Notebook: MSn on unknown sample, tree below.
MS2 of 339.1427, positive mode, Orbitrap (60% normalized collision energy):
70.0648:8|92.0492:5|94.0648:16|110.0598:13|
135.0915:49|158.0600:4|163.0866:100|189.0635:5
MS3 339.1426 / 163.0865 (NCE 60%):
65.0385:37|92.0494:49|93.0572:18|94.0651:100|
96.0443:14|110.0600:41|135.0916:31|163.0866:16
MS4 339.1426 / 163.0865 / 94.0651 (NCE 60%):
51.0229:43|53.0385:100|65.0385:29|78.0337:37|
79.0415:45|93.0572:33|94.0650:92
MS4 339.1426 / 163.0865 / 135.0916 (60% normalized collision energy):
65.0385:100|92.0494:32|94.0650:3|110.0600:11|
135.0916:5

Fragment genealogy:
C16H18F3N4O+, minus C7H7F3N2 gives C9H11N2O+, minus C3H3NO gives C6H8N+
C16H18F3N4O+, minus C7H7F3N2 gives C9H11N2O+, minus CO gives C8H11N2+
Anyone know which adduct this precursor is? [M+H]+. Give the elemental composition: C16H17F3N4O. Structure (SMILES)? Cc1cccc(N(C)C(=O)Cn2nc(C(F)(F)F)c3c2CCC3)n1.
